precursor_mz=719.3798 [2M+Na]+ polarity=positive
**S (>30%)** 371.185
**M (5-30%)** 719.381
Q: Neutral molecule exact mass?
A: 348.1950
Q: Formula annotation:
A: C21H24N4O
Q: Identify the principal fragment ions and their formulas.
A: 371.185 C21H24N4NaO+
Q: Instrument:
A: Bruker timsTOF Pro 2
Q: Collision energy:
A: 20 eV
Q: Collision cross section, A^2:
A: 276.2
